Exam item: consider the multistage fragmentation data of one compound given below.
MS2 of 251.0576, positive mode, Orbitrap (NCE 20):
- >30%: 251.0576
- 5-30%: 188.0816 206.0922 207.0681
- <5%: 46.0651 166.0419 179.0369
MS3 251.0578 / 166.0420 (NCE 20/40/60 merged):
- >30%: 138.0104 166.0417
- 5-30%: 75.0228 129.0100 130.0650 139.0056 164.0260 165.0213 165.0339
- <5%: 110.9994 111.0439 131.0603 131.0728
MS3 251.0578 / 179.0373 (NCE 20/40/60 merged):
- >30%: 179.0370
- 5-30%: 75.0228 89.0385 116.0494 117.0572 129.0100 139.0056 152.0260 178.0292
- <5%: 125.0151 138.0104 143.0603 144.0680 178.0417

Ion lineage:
C12H12ClN2O2+, minus C3H4O2 gives C9H8ClN2+
{"adduct": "[M+H]+", "formula": "C12H11ClN2O2", "name": "1-(2-chlorophenyl)-5-ethyl-1H-pyrazole-4-carboxylic acid", "smiles": "CCc1c(C(=O)O)cnn1-c1ccccc1Cl"}
